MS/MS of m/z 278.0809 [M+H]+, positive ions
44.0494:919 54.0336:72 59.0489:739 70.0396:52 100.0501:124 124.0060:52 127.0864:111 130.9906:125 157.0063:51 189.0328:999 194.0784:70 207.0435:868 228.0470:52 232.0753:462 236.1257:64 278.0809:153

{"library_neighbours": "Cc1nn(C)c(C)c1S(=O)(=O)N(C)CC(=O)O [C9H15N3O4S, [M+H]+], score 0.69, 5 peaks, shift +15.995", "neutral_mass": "277.0732", "candidate_formulas": "C9H15N3O5S (+1.4 ppm), C12H11F4NO2 (+3.7 ppm), C12H20ClNS2 (+3.8 ppm); 20 CHNOPSFCl formulas within 5 ppm", "formula": "C9H15N3O5S", "smiles": "COCCn1cc(S(=O)(=O)N(C)CC(=O)O)cn1", "instrument": "Orbitrap ID-X", "collision_energy": "stepped or merged NCE 20/30/60"}
